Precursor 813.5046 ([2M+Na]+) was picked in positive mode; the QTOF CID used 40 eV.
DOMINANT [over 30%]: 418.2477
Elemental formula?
C24H33N3O2
